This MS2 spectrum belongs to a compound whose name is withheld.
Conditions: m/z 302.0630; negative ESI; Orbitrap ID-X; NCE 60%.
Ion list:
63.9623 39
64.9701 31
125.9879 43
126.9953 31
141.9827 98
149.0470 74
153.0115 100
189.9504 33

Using [M-H]-, the arithmetic 302.0630 + 1.0073 gives 303.0703 Da for M.
26 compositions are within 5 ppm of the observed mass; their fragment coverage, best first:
C13H18ClNO3S +2.3 ppm, 83%
C12H18NO4PS +2.8 ppm, 83%
C8H15F2N3O5S +0.8 ppm, 77%
C9H11F2N7OS -3.7 ppm, 70%
Coverage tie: C13H18ClNO3S and C12H18NO4PS. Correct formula C13H18ClNO3S, mass error +2.3 ppm, RDBE 5.
Key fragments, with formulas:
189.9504 C6H3ClO3S-, loss of C7H14N
153.0115 C8H6ClO-, loss of C5H11NO2S
126.9953 C6H4ClO-, loss of C7H13NO2S
125.9879 C6H3ClO-, loss of C7H14NO2S
64.9701 HO2S-, loss of C13H16ClNO
63.9623 O2S-, loss of C13H17ClNO
Fragments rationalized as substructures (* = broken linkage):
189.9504 *Oc1cc(S(*)(=O)=O)ccc1Cl
153.0115 *c1ccc(Cl)c(OCC)c1
126.9953 *Oc1cc(*)ccc1Cl
125.9879 *Oc1cc(*)ccc1Cl
Formula C13H18ClNO3S - structure CCOc1cc(S(=O)(=O)NC2CCCC2)ccc1Cl.
